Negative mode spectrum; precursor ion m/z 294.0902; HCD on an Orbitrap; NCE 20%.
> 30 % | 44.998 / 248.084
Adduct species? [M+HCOO]-. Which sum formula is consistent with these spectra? C14H16ClNO. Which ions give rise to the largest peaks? 248.084 C14H15ClNO-. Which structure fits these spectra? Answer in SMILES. Clc1cccc(NC(=O)C2C3CCCCC32)c1.
